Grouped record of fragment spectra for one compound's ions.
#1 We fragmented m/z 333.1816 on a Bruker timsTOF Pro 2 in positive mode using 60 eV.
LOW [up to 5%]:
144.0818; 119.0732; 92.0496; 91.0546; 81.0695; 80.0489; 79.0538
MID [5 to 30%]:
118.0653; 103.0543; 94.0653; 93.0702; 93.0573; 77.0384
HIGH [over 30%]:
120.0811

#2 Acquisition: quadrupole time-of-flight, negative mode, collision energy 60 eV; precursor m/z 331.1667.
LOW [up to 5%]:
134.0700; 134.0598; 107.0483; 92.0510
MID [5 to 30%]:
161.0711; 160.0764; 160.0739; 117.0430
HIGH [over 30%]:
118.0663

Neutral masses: 332.1743 from 333.1816 as [M+H]+; 332.1740 from 331.1667 as [M-H]-.
Formula	C18H24N2O4
Fragments	from the [M-H]- precursor, 161.0711 C9H9N2O-, 160.0764 C10H10NO-, 134.0598 C8H8NO-, 118.0663 C8H8N-, 92.0510 C6H6N-
Smiles	CC(=O)Nc1cccc(C(C)NC(=O)C2CCC(C(=O)O)CC2)c1
Name	(1r,4r)-4-{[1-(3-acetamidophenyl)ethyl]carbamoyl}cyclohexane-1-carboxylic acid
